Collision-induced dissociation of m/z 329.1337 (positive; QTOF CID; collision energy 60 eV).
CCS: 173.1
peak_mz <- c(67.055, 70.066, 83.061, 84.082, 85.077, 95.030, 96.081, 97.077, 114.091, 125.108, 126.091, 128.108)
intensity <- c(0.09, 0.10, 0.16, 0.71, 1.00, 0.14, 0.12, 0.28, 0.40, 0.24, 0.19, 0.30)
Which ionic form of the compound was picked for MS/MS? [M+H]+
Exact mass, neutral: 328.1257
Any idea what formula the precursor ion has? C15H22FN2O3S+
To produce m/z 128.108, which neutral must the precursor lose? C8H8FNO2S
Anyone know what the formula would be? C15H21FN2O3S
Please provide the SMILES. O=S(=O)(c1ccc(F)cc1)N1CCN(C2CCOCC2)CC1
Compound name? 1-(4-fluorobenzenesulfonyl)-4-(oxan-4-yl)piperazine
